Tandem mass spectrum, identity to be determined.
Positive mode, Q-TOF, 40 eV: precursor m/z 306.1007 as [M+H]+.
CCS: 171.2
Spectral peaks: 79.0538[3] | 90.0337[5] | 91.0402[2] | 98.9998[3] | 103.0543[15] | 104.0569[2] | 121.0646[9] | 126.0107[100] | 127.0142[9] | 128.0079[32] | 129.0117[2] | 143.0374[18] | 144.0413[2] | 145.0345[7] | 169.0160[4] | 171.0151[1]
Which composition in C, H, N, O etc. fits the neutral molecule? C15H16ClN3O2
Molecular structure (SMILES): O=C(NCc1ccc(Cl)cn1)NC(CO)c1ccccc1
